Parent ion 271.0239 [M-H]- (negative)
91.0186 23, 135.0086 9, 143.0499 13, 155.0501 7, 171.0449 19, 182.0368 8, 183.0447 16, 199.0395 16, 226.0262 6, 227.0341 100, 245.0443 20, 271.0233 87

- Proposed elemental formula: C14H8O6
- Any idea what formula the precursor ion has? C14H7O6-
- Chemical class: Organoheterocyclic compounds > Benzopyrans > 1-benzopyrans
- Structure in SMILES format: O=C(O)c1cc(O)c2c(=O)c3cc(O)ccc3oc2c1
- Instrument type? Orbitrap ID-X
- Which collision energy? NCE 20/45/60 merged
